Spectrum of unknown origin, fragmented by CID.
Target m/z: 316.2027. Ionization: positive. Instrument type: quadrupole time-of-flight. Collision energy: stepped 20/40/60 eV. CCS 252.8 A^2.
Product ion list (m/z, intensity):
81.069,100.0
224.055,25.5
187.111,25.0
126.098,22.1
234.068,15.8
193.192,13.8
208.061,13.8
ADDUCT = [M+H]+
FORMULA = C18H25N3O2
SMILES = Cc1c(C(NCCN2CCNC2=O)C(C)C)oc2ccccc12
